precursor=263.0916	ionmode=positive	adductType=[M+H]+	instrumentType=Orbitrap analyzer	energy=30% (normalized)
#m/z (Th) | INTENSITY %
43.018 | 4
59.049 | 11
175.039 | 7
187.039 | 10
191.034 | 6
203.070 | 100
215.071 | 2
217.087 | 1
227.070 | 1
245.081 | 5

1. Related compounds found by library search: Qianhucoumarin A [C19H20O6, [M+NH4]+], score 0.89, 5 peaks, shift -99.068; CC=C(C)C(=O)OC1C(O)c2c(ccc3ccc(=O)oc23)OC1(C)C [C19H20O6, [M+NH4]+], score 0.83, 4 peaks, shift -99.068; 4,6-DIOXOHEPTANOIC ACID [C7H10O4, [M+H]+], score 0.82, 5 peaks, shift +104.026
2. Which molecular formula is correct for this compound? C14H14O5
3. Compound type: Coumarins and derivatives / Pyranocoumarins
4. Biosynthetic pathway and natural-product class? Shikimates and Phenylpropanoids; Coumarins
5. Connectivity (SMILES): OC1c2c(ccc3ccc(=O)oc23)OC(C)(C)C1O
6. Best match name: Khellactone
7. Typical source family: Apiaceae
